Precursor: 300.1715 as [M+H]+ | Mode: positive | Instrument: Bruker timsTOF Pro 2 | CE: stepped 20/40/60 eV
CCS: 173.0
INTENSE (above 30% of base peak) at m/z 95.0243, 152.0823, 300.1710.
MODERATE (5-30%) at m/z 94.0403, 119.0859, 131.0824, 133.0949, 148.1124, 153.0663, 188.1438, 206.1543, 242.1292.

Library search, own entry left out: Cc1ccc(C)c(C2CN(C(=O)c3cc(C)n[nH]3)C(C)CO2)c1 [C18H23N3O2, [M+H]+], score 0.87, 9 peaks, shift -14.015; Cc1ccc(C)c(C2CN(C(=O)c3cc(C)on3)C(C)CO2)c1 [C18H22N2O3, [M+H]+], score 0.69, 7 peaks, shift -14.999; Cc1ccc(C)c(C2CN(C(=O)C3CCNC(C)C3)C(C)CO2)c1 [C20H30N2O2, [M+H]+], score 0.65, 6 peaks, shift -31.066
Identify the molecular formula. C17H21N3O2
Any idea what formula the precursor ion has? C17H22N3O2+
Propose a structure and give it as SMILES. Cc1ccc(C)c(C2CN(C(=O)c3cc[nH]n3)C(C)CO2)c1
Molecule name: 2-(2,5-dimethylphenyl)-5-methyl-4-(1H-pyrazole-3-carbonyl)morpholine
